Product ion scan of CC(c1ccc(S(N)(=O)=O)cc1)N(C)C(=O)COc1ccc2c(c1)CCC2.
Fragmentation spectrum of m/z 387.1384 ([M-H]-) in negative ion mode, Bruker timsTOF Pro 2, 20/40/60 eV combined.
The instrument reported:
92.051 3
118.067 19 C8H8N-
133.066 4 C9H9O-
146.098 11 C10H12N-
147.093 6
169.020 5 C7H7NO2S-
175.087 5
182.028 26 C8H8NO2S-
211.055 22
239.050 11 C10H11N2O3S-
253.066 4
387.140 100 C20H23N2O4S-
